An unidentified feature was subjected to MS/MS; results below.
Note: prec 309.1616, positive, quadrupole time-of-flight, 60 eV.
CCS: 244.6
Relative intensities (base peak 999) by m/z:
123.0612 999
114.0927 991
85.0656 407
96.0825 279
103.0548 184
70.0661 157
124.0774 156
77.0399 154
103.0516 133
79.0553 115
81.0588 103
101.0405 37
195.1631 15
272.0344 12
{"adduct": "[M+H]+", "precursor_ion": "C16H22FN2O3+", "formula": "C16H21FN2O3", "rdbe": "7", "smiles": "Cc1cc(CNC(=O)CN2CCCCC(O)C2=O)ccc1F"}
